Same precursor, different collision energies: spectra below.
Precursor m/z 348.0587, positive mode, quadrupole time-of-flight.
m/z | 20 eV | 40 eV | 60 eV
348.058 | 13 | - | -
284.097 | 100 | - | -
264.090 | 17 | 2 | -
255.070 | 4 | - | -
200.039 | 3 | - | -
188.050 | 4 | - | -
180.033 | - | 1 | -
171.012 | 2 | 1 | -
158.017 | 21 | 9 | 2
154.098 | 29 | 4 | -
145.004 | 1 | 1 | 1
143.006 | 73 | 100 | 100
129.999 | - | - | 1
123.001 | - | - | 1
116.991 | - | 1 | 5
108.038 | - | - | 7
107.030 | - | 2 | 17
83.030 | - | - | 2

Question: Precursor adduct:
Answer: [M+H]+
Question: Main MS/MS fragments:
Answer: 143.006 C7H5ClF+, 107.030 C7H4F+
Question: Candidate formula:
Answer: C13H15ClFN3O3S
Question: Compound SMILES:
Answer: c1(Cl)cc(CS(=O)(=O)Nc2noc(C(C)(C)C)n2)ccc1F
Question: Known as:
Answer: N-(5-tert-butyl-1,2,4-oxadiazol-3-yl)-1-(3-chloro-4-fluorophenyl)methanesulfonamide
